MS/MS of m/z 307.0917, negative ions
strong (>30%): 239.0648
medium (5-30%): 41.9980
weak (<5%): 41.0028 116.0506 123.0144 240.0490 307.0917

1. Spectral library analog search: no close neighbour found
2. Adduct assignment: [M-H]-
3. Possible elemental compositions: C18H16N2OS (+2.1 ppm), C9H17ClN6O4 (-3.3 ppm), C8H17FN8S2 (-3.9 ppm); 28 CHNOPSFCl formulas within 5 ppm
4. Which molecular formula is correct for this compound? C18H16N2OS
5. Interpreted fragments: 239.0648 C14H11N2S-, 41.9980 CNO-
6. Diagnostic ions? 41.9980 = cyanate
7. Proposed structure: Cc1ccc2sc(-c3ccc(NC(=O)C4CC4)cc3)nc2c1
8. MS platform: Orbitrap ID-X
9. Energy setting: NCE 60%
